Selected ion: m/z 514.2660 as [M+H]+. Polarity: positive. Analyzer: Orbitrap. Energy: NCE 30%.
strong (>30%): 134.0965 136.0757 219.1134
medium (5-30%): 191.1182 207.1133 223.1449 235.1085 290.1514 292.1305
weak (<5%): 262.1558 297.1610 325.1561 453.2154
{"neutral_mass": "513.2587", "formula": "C26H35N5O6", "fragments": "223.1449 C12H19N2O2+; 219.1134 C12H15N2O2+; 191.1182 C11H15N2O+; 136.0757 C8H10NO+; 134.0965 C9H12N+", "diagnostic_ions": "136.0757 = tyrosine immonium", "rdbe": "12", "class": "Carboxylic acids and derivatives / Amino acids, peptides, and analogues", "smiles": "c1ccccc1CC(C(=O)NCCO)N(C)C(=O)CNC(=O)C(C)NC(=O)C(N)Cc1ccc(O)cc1", "name": "DAMGO"}
